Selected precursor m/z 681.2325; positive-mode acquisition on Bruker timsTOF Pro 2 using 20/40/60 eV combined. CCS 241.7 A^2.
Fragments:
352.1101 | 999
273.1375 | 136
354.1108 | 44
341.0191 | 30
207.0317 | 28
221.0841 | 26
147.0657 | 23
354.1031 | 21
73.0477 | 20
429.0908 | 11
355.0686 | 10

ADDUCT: [2M+Na]+
NEUTRAL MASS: 329.1209
FORMULA: C14H20FN3O3S
SMILES: CC(NC(=O)C1CCN(S(N)(=O)=O)CC1)c1cccc(F)c1
